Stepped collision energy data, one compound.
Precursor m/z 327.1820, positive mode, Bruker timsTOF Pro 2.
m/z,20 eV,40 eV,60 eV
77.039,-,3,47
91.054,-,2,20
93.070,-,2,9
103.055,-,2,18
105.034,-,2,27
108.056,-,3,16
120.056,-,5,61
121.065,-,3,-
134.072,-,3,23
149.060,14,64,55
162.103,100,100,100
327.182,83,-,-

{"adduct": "[M+H]+", "fragments": "162.103 C9H12N3+; 149.060 C9H9O2+; 134.072 C7H8N3+; 120.056 C6H6N3+; 108.056 C5H6N3+; 105.034 C7H5O+; 103.055 C8H7+; 91.054 C7H7+", "formula": "C18H22N4O2", "smiles": "c1cnnc(N2CCCC2CNCc2cccc3c2OCCO3)c1", "name": "[(2,3-dihydro-1,4-benzodioxin-5-yl)methyl]({[1-(pyridazin-3-yl)pyrrolidin-2-yl]methyl})amine"}
